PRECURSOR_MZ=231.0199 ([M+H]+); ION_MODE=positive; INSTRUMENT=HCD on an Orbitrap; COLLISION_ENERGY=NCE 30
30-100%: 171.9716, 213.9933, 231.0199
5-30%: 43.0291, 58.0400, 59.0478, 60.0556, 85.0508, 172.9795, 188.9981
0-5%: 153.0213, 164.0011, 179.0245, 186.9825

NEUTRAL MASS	230.0126
FORMULA	C8H8Cl2N4
RDBE	6
SMILES	NC(N)=NN=Cc1c(Cl)cccc1Cl
NAME	guanabenz
